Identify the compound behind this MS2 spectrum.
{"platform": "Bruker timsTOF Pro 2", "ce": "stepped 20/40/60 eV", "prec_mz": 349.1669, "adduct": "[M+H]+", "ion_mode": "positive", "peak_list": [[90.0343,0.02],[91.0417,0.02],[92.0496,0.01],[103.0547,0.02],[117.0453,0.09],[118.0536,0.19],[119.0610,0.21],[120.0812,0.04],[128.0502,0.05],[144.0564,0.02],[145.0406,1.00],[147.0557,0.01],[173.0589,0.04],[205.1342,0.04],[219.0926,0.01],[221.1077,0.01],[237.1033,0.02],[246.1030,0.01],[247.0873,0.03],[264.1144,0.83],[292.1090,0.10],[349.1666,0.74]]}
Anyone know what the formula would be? C20H20N4O2
Can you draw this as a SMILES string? O=C(NC(Cc1ccccc1)C(=O)NC1CC1)c1c[nH]c2ncccc12
